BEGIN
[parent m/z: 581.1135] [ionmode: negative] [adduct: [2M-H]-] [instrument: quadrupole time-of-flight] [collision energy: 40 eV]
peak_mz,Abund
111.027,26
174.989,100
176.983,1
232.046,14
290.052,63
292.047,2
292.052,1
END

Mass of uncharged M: 291.0599
Neutral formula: C11H17NO4S2
Structure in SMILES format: Cc1cc(C)c(S(=O)(=O)N(CC(=O)O)C(C)C)s1
Name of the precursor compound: 2-[N-(propan-2-yl)-3,5-dimethylthiophene-2-sulfonamido]acetic acid
